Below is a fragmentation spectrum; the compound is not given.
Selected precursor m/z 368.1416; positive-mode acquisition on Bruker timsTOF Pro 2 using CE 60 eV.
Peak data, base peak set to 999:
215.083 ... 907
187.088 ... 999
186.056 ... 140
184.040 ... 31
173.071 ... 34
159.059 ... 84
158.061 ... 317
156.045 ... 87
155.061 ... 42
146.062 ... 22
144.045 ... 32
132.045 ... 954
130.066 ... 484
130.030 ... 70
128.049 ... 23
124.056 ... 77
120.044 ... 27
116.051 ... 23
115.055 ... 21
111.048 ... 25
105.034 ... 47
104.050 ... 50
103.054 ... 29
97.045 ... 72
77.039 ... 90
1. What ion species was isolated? [M+H]+
2. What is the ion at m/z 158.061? C10H8NO+
3. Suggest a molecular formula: C20H18FN3O3
4. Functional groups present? amide, lactam, benzene ring, aryl fluoride
5. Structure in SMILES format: Cc1ccc(F)c(NC(=O)C23CCC(=O)N2c2ccccc2C(=O)N3C)c1
